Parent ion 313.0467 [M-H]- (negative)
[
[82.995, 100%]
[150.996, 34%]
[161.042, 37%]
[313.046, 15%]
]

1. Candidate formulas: C13H10ClF3N4 (-2.0 ppm), C8H16ClN4O5P (-2.3 ppm), C16H14N2OS2 (-2.5 ppm), C10H13F3N2O4S (-2.7 ppm); 45 CHNOPSFCl formulas within 5 ppm
2. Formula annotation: C16H14N2OS2
3. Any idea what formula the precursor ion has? C16H13N2OS2-
4. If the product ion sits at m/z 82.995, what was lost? C12H10N2OS
5. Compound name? N-[4-(2,5-dimethylphenyl)-1,3-thiazol-2-yl]thiophene-2-carboxamide
6. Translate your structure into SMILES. Cc1ccc(C)c(-c2csc(NC(=O)c3cccs3)n2)c1
7. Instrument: Orbitrap ID-X
8. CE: NCE 45%
